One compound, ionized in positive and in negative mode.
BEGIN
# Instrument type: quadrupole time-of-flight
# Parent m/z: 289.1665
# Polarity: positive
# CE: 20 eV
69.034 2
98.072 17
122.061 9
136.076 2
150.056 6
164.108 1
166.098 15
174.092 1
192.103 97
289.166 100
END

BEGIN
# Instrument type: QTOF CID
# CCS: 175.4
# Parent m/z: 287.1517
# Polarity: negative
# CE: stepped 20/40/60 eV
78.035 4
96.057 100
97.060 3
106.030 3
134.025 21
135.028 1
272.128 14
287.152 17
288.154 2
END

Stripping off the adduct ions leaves 288.1592 from 289.1665 as [M+H]+; 288.1590 from 287.1517 as [M-H]-.
Formula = C15H20N4O2
Fragments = from the [M-H]- precursor, 272.128 C14H16N4O2-; 134.025 C7H4NO2-; 106.030 C6H4NO-; 96.057 C4H6N3-; 78.035 C5H4N-
Smiles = C(=O)(Nc1ccc(OC)cc1)C(C)Cn1nc(C)nc1C
